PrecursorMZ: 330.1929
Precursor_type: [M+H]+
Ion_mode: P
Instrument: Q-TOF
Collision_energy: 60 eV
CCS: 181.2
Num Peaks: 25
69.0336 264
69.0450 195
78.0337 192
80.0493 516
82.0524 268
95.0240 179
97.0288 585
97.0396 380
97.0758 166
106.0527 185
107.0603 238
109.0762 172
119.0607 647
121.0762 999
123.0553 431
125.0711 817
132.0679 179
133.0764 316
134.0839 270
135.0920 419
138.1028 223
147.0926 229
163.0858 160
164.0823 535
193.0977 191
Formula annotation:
C17H23N5O2
Lost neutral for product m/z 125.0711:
C11H15N3O
Deduced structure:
CCc1cc(NC(=O)C2CCOC2c2nccn2CC)nc(C)n1
Title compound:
(2R,3R)-2-(1-ethyl-1H-imidazol-2-yl)-N-(6-ethyl-2-methylpyrimidin-4-yl)oxolane-3-carboxamide
